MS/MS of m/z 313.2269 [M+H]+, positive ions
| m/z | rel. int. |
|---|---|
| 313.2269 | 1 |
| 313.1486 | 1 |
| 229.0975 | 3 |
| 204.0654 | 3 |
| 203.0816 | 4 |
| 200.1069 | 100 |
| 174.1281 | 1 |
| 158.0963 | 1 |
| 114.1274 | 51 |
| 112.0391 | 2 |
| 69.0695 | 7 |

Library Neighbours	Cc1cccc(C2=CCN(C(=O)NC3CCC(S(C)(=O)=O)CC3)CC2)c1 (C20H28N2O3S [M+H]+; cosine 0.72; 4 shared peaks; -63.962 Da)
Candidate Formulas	C10H26F2N8O (-0.4 ppm), C20H28N2O (-1.7 ppm), C12H30ClFN6 (-2.6 ppm), C13H25FN8 (+3.2 ppm); 5 CHNOPSFCl formulas within 5 ppm
Formula	C20H28N2O
Fragments	200.1069 C13H14NO+; 114.1274 C7H16N+; 69.0695 C5H9+
Groups	tertiary amine; benzene ring; pyridine; piperidine
Smiles	C(C)c1ccc2[nH]c(C)c(CN3CCCCC3CC)c(=O)c2c1
Name	6-ethyl-3-[(2-ethyl-1-piperidinyl)methyl]-2-methyl-4-quinolinol
Instrument	Orbitrap ID-X
Collision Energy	NCE 30
